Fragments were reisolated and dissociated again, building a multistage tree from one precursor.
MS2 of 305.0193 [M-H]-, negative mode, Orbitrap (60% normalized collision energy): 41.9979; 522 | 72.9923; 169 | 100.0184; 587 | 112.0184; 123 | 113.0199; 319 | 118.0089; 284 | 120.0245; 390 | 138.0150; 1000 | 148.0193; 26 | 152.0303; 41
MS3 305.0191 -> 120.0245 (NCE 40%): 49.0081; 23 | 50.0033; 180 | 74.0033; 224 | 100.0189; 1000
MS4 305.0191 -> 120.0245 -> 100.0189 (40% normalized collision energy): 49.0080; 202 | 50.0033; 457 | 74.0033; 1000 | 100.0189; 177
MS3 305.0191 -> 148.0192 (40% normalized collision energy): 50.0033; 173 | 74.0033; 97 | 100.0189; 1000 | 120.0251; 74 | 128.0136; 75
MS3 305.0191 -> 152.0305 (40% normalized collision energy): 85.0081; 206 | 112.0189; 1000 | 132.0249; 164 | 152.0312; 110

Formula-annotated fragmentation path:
C14H7F2N2O2S- -(C7H4FNO2S)-> C7H3FN- -(FH)-> C7H2N-
Formula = C14H8F2N2O2S
Smiles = O=C(Nc1cc(-c2ccsc2)no1)c1ccc(F)c(F)c1
